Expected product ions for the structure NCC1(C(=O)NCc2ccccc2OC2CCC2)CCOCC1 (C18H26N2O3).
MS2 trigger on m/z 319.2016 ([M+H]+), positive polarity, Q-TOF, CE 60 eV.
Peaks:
77.0393 33 C6H5+
79.0548 22 C6H7+
91.0548 100 C7H7+
103.0549 16 C8H7+
105.0704 60 C8H9+
107.0496 64 C7H7O+
115.0548 7 C9H7+
117.0705 4 C9H9+
119.0497 13 C8H7O+
121.0652 6 C8H9O+
127.0546 3 C10H7+
128.0622 8 C10H8+
131.0495 20 C9H7O+
132.0565 11 C9H8O+
133.0651 23 C9H9O+
145.0653 12 C10H9O+
146.0727 13 C10H10O+
